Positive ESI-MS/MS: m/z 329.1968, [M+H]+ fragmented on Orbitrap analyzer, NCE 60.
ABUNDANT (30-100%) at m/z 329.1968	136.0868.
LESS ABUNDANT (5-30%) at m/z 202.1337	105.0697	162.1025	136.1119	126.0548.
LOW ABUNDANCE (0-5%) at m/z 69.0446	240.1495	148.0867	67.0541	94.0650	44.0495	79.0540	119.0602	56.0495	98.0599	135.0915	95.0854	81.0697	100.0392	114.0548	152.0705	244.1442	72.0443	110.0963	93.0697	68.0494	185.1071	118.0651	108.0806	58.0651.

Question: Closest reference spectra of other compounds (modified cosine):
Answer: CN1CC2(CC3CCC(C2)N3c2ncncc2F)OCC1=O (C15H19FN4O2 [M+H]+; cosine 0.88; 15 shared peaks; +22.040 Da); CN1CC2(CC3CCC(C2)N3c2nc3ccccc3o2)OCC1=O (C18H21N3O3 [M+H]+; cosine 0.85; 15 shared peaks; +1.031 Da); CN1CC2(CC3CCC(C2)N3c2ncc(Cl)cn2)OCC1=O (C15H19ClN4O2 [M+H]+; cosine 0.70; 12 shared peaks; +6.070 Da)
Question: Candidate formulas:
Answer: C18H24N4O2 (-1.2 ppm), C15H30F2O3S (+3.5 ppm), C15H25FN4O3 (-4.7 ppm), C11H29FN6S2 (+4.9 ppm); 17 CHNOPSFCl formulas within 5 ppm
Question: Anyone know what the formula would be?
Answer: C18H24N4O2
Question: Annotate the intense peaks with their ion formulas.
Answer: 240.1495 C15H18N3+, 202.1337 C12H16N3+, 162.1025 C9H12N3+, 148.0867 C8H10N3+, 136.1119 C9H14N+, 136.0868 C7H10N3+, 126.0548 C6H8NO2+, 105.0697 C8H9+
Question: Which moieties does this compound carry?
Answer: lactam; piperidine; morpholine; pyrrolidine; pyrimidine
Question: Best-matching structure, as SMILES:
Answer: CN1CC2(CC3CCC(C2)N3c2ccnc(C3CC3)n2)OCC1=O
